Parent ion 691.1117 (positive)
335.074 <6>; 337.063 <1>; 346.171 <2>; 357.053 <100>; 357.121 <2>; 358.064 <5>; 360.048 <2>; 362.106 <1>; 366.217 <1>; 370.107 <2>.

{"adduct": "[2M+Na]+", "formula": "C15H14N2O5S", "instrument": "Bruker timsTOF Pro 2", "collision_energy": "20 eV", "ccs": "253.8"}
